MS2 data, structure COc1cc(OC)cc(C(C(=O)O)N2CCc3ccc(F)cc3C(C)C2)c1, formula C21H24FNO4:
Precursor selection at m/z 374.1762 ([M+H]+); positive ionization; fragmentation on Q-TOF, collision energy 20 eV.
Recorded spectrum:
374.177 = 100,
330.187 = 49,
195.066 = 27,
180.119 = 11,
328.172 = 4,
178.103 = 4,
151.076 = 4,
166.101 = 3
